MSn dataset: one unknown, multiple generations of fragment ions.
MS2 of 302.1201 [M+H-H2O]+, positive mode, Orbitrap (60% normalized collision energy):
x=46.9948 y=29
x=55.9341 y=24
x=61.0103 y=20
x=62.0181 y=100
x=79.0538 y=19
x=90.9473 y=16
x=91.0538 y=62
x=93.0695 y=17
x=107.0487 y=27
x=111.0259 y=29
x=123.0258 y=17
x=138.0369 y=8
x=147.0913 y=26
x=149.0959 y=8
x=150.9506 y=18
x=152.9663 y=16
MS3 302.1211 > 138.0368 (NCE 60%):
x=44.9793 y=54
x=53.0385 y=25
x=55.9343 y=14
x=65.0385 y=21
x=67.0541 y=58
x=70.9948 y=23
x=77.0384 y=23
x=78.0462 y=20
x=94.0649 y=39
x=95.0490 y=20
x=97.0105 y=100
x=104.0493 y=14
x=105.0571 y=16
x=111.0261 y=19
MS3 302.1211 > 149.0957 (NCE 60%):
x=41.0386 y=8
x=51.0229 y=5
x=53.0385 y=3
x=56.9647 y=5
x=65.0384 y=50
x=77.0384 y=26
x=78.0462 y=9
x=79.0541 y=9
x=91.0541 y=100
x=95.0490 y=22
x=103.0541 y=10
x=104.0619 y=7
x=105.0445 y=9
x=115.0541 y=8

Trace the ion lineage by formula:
C17H20NO2S+ -(C10H12O2)-> C7H8NS+
C17H20NO2S+ -(C7H7NOS)-> C10H13O+
Q: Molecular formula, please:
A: C17H21NO3S
Q: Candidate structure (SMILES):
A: CC(C)c1ccc(OCC(=O)NCC(O)c2cccs2)cc1
